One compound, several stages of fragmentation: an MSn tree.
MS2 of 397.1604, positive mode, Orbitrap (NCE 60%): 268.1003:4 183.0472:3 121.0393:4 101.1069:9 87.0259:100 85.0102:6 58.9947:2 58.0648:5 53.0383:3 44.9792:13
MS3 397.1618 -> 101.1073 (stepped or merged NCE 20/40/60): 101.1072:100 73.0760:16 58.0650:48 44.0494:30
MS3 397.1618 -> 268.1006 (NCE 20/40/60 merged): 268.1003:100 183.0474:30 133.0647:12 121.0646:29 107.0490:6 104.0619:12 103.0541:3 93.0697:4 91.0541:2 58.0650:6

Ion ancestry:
C19H29N2O3S2+ -(C14H16O3S2)-> C5H13N2+
C19H29N2O3S2+ -(C6H11NS)-> C13H18NO3S+
{"adduct": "[M+H]+", "formula": "C19H28N2O3S2", "smiles": "CS(=O)(=O)c1ccc(CCC(=O)N2CCCN(C3CCSC3)CC2)cc1", "name": "3-(4-methanesulfonylphenyl)-1-[4-(thiolan-3-yl)-1,4-diazepan-1-yl]propan-1-one"}
